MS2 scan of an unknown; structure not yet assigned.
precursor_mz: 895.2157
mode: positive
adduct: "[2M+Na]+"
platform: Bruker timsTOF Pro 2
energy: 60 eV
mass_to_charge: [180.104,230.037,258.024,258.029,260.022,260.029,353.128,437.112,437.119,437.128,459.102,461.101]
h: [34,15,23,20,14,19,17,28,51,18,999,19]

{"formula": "C20H24N2O5S2", "groups": "amide; sulfonamide; benzene ring; piperidine; thiophene", "smiles": "CN(CC1COc2ccccc2O1)C(=O)C1CCCN(S(=O)(=O)c2cccs2)C1", "name": "N-[(2,3-dihydro-1,4-benzodioxin-2-yl)methyl]-N-methyl-1-(thiophene-2-sulfonyl)piperidine-3-carboxamide"}
